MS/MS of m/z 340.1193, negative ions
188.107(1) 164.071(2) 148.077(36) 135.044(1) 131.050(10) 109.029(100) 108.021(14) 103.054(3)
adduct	[M-H]-
candidate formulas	C19H19NO5 (+0.7 ppm), C16H20FNO6 (-2.6 ppm), C11H23N3O7S (+2.7 ppm), C10H21F5N3O2P (-7.6 ppm), C14H17F2N5O3 (-9.9 ppm); 62 CHNOPSFCl formulas within 10 ppm
formula	C19H19NO5
fragments	148.077 C9H10NO-; 131.050 C9H7O-; 109.029 C6H5O2-; 108.021 C6H4O2-
groups	carboxylic acid; amide; benzene ring
smiles	O=C(CCc1ccccc1C(=O)O)NCC1COc2ccccc2O1
instrument	Bruker timsTOF Pro 2
collision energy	40 eV
ccs	192.7
